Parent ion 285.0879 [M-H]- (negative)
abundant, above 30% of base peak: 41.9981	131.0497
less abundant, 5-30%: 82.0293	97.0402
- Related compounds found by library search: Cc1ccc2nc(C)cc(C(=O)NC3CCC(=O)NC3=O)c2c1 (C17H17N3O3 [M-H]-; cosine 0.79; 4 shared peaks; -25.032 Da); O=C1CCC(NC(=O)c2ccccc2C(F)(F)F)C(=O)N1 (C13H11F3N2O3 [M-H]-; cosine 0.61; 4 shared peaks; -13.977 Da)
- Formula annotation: C15H14N2O4
- Precursor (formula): C15H13N2O4-
- What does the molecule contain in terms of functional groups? amide, imide, benzene ring, furan
- Elucidated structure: Cc1ccc2oc(C(=O)NC3CCC(=O)NC3=O)cc2c1
- Instrument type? Orbitrap ID-X
- CE: NCE 60
